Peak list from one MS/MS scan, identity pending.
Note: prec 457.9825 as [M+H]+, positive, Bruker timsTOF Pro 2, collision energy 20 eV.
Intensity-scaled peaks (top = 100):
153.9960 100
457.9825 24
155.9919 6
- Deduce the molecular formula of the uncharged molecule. C16H16BrN3O4S2
- Best-matching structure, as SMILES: NC(=O)c1ccc(C(=O)N2CCN(S(=O)(=O)c3cccc(Br)c3)CC2)s1
- Record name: 5-[4-(3-bromobenzenesulfonyl)piperazine-1-carbonyl]thiophene-2-carboxamide
